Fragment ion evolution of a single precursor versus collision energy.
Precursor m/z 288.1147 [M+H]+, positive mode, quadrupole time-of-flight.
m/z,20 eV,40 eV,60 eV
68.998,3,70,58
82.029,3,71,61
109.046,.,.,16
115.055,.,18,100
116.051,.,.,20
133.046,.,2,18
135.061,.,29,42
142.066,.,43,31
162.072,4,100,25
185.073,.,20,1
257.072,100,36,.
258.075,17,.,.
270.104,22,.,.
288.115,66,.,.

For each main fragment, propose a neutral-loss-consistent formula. 270.104 C15H13FN3O+; 257.072 C14H10FN2O2+; 135.061 C9H8F+; 133.046 C9H6F+; 109.046 C7H6F+. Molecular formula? C15H14FN3O2. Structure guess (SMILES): N(C)C(=O)c1cnc(C=Cc2cc(C)ccc2F)[nH]c1=O.
